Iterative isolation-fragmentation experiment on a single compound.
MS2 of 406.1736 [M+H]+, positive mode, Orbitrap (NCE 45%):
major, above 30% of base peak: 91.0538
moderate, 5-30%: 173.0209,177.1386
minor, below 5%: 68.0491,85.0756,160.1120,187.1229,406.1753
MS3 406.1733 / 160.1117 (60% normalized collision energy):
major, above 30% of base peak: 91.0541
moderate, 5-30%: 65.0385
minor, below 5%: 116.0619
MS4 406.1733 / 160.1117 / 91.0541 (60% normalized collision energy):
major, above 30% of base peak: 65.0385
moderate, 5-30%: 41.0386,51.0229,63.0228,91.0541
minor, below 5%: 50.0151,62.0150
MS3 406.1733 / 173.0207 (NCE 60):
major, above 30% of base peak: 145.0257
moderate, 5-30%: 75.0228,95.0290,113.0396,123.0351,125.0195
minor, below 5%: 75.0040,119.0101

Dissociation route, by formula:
C21H23F3N3O2+, minus C10H9F3N2O2 gives C11H14N+, minus C4H7N gives C7H7+
C21H23F3N3O2+, minus C13H19N3O gives C8H4F3O+
Which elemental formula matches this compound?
C21H22F3N3O2
SMILES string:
O=C(CNC(=O)c1cccc(C(F)(F)F)c1)NC1CCN(Cc2ccccc2)C1
